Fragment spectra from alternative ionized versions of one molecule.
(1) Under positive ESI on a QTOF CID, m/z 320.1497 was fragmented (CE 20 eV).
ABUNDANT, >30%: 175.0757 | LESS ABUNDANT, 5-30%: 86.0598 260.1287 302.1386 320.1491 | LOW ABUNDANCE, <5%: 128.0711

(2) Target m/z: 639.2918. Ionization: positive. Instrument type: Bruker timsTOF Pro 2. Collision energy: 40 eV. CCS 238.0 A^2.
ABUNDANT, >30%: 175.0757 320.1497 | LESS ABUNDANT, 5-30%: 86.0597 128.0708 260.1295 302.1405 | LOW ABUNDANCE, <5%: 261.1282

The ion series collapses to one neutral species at 319.1424 from 320.1497 as [M+H]+; 319.1423 from 639.2918 as [2M+H]+.
1. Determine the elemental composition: C17H21NO5
2. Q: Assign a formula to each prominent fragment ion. from the [2M+H]+ precursor, 320.1497 C17H22NO5+, 302.1405 C17H20NO4+, 260.1295 C15H18NO3+, 175.0757 C11H11O2+, 128.0708 C6H10NO2+
3. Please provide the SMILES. O=C(c1cccc(C2CCOC2)c1)N1CCOCC1CC(=O)O
4. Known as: 2-{4-[3-(oxolan-3-yl)benzoyl]morpholin-3-yl}acetic acid
